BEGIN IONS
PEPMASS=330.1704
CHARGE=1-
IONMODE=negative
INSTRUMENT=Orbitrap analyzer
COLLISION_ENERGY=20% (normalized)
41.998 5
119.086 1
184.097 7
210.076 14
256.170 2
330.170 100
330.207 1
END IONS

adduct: [M-H]-
formula: C19H25NO4
groups: carboxylic acid; amide; benzene ring
smiles: CCc1ccccc1CC(=O)NC1CCOC2(C1)CC(C(=O)O)C2
